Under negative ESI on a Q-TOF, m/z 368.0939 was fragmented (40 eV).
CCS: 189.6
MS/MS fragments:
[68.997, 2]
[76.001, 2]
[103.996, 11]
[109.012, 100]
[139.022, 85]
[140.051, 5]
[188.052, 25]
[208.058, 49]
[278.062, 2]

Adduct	[M-H]-
Neutral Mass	369.1010
Precursor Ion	C18H17F3NO2S-
Formula	C18H18F3NO2S
Smiles	O=C(NC(CCc1ccccc1)C(F)(F)F)c1cc2c(s1)CCOC2
